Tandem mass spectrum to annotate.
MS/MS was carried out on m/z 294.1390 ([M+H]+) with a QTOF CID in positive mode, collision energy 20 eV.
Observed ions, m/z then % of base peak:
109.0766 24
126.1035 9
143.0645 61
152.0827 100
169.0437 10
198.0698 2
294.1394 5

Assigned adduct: [M+H]+. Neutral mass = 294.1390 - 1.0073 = 293.1317 Da.
At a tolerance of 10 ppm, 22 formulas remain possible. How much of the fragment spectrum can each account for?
C13H19N5OS +2.4 ppm, 100%
C8H14F3N9 -2.4 ppm, 100%
C10H17F2N5O3 +6.1 ppm, 100%
No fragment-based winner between C13H19N5OS and C8H14F3N9; C13H19N5OS is assigned (+2.4 ppm, RDBE 7).
The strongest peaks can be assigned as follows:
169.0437 C7H9N2OS+, loss of C6H11N3
152.0827 C7H10N3O+, loss of C6H10N2S
143.0645 C6H11N2S+, loss of C7H9N3O
126.1035 C6H12N3+, loss of C7H8N2OS
109.0766 C6H9N2+, loss of C7H11N3OS
Substructure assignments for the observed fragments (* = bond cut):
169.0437 *C(=O)Nc1ncc(C(C)C)s1
152.0827 *C(=O)NCc1cc(C)nn1C
143.0645 *Nc1ncc(C(C)C)s1
126.1035 *NCc1cc(C)nn1C
Compound: 1-[(1,3-dimethyl-1H-pyrazol-5-yl)methyl]-3-[5-(propan-2-yl)-1,3-thiazol-2-yl]urea. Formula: C13H19N5OS. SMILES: Cc1cc(CNC(=O)Nc2ncc(C(C)C)s2)n(C)n1.
